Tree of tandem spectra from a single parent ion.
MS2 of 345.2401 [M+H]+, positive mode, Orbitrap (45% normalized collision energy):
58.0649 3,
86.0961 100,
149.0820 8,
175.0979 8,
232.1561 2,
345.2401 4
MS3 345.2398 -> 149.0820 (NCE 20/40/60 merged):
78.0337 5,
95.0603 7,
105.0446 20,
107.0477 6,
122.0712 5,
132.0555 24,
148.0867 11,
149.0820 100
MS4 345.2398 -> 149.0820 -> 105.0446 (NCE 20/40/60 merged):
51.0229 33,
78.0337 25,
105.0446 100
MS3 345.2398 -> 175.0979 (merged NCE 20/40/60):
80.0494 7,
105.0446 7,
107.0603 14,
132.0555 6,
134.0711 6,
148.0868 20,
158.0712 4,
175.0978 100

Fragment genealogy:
C18H29N6O+ -(C11H20N2O)-> C7H9N4+ -(CH4N2)-> C6H5N2+
C18H29N6O+ -(C9H18N2O)-> C9H11N4+
Q: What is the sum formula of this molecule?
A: C18H28N6O
Q: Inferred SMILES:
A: CCN(CC)CC(=O)NCC1CC(Nc2ncnc3cc(C)[nH]c23)C1
